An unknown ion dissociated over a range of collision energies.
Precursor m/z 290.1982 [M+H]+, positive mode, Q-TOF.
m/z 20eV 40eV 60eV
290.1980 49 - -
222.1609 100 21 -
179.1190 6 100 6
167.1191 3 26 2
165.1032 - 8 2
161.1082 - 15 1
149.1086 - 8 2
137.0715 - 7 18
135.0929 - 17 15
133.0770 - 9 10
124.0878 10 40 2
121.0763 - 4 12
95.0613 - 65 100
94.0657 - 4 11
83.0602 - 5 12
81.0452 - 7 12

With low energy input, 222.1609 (C12H20N3O+) is the prominent product ion; with high energy input, 95.0613 (C5H7N2+) is.
FRAGMENTS	222.1609 C12H20N3O+, 179.1190 C10H15N2O+, 167.1191 C9H15N2O+, 161.1082 C10H13N2+, 137.0715 C7H9N2O+, 135.0929 C8H11N2+, 133.0770 C8H9N2+, 124.0878 C6H10N3+
FORMULA	C15H23N5O
SMILES	Cn1nccc1C1OCCCC1CNCCn1ccnc1
NAME	[2-(1H-imidazol-1-yl)ethyl]({[(2R,3S)-2-(1-methyl-1H-pyrazol-5-yl)oxan-3-yl]methyl})amine
